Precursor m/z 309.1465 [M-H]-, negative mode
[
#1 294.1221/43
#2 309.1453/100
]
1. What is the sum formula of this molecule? C16H18N6O
2. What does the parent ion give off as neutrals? CH3 (a methyl radical) to 294.1221
3. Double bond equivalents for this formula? 11
4. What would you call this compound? N-(4-methoxyphenyl)-6-(pyrrolidin-1-yl)-1H-pyrazolo[3,4-d]pyrimidin-4-amine
5. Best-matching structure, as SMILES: COc1ccc(Nc2nc(N3CCCC3)nc3[nH]ncc23)cc1
6. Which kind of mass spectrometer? Orbitrap ID-X
7. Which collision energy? NCE 20%
